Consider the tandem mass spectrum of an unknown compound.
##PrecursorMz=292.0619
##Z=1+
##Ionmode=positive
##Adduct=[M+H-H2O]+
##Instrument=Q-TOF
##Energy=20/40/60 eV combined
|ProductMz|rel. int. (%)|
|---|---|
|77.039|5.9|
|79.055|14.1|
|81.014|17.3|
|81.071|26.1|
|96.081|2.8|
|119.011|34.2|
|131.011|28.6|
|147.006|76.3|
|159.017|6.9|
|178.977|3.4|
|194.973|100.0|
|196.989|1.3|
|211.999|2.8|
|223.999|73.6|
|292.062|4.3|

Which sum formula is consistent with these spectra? C12H14F3NO3S
What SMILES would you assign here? OC1CCCC1CNS(=O)(=O)c1c(F)cc(F)cc1F
